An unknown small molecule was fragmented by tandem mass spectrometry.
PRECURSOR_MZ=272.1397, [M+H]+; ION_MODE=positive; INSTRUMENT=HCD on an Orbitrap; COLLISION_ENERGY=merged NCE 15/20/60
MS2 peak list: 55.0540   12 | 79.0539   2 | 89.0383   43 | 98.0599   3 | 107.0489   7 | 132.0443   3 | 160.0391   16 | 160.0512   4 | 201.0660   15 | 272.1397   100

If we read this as [M+H]+, the neutral should be 272.1397 - 1.0073 = 271.1324 Da.
Exam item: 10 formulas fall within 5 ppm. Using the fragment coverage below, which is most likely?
C8H17N9S -1.3 ppm, 68%
C15H17N3O2 +1.3 ppm, 100%
C12H18FN3O3 -2.9 ppm, 64%
C10H18ClN7 +4.4 ppm, 87%
C13H22NO3P -4.8 ppm, 64%
m/z 98.0599 fits C15H17N3O2 (as C5H8NO+) and rules out C10H18ClN7.
Going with C15H17N3O2 here - most fragments fit it, +1.3 ppm off, RDBE 9.
Product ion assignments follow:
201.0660 C11H9N2O2+, loss of pyrrolidine (C4H9N)
132.0443 C8H6NO+, loss of C7H12N2O
107.0489 C7H7O+, loss of C8H11N3O
98.0599 C5H8NO+, loss of C10H10N2O
89.0383 C7H5+, loss of C8H13N3O2
55.0540 C4H7+, loss of C11H11N3O2
Formula C15H17N3O2 - structure Cc1nnc(Cc2ccc(C(=O)N3CCCC3)cc2)o1.
